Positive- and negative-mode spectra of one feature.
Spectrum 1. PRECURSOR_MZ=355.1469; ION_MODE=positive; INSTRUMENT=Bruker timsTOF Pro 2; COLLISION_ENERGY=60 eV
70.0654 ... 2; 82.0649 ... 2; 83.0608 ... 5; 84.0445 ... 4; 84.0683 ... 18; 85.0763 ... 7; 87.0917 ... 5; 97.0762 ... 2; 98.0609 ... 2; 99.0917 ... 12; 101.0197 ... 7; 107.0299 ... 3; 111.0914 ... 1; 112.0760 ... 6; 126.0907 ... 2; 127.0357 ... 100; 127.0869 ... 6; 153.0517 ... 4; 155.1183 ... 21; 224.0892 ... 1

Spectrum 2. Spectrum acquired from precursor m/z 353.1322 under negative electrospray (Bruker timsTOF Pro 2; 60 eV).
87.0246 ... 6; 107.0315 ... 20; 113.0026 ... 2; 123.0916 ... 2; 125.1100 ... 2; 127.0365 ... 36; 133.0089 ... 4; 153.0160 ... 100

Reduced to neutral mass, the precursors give 354.1396 from 355.1469 as [M+H]+; 354.1395 from 353.1322 as [M-H]-.
{"formula": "C17H20F2N2O4", "fragments": "from the [M-H]- precursor, 153.0160 C8H3F2O-, 133.0089 C8H2FO-, 127.0365 C7H5F2-, 87.0246 C7H3-", "smiles": "C1(C(=O)O)(N2CCN(C(=O)Cc3ccc(F)c(F)c3)CC2)CCOC1", "name": "3-{4-[2-(3,4-difluorophenyl)acetyl]piperazin-1-yl}oxolane-3-carboxylic acid"}
